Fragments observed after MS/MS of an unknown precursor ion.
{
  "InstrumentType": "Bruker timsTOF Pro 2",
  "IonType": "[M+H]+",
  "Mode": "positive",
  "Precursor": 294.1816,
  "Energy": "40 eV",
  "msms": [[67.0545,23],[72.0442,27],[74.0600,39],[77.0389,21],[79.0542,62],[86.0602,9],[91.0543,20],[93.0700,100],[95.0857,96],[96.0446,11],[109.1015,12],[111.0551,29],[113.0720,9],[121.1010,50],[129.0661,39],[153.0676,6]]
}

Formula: C15H23N3O3
Groups: urea
Smiles: C1CCCC12CC(NC(=O)Nc1c(C)noc1C)CCO2
Name: 3-(3,5-dimethyl-1,2-oxazol-4-yl)-1-{6-oxaspiro[4.5]decan-9-yl}urea
